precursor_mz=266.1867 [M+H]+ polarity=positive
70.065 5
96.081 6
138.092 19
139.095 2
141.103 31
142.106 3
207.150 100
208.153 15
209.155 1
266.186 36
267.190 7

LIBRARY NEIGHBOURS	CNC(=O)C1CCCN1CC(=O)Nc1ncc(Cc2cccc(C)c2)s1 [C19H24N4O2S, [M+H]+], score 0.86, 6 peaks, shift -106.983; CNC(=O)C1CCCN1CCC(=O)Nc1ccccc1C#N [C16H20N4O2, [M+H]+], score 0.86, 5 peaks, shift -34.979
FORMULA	C14H23N3O2
DIAGNOSTIC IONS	70.065 = pyrrolinium (proline/pyrrolidine immonium)
SMILES	CNC(=O)C1CCCN1Cc1ncc(C(C)(C)C)o1
INSTRUMENT	Bruker timsTOF Pro 2
COLLISION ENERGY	20 eV
CCS	166.5
